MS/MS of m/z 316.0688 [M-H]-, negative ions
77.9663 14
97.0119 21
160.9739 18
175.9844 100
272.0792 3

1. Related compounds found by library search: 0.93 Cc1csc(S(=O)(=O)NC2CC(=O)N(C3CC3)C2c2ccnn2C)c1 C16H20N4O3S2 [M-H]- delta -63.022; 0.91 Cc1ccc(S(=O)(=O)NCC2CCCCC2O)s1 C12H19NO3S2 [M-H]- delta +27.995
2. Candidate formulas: C13H19NO4S2 (+1.7 ppm), C10H15ClF3N3O3 (+2.1 ppm), C12H22Cl2FNOS (-7.1 ppm), C16H13ClFN3O (+9.3 ppm), C9H21ClN3O3PS (+9.8 ppm); 59 CHNOPSFCl formulas within 10 ppm
3. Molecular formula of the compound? C13H19NO4S2
4. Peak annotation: 272.0792 C12H18NO2S2-, 175.9844 C5H6NO2S2-, 160.9739 C5H5O2S2-, 97.0119 C5H5S-, 77.9663 NO2S-
5. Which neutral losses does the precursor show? CO2 (carbon dioxide) to 272.0792
6. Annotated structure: Cc1ccsc1S(=O)(=O)N1CCC(CCC(=O)O)CC1
7. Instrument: Bruker timsTOF Pro 2
8. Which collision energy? 40 eV
9. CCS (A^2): 170.0
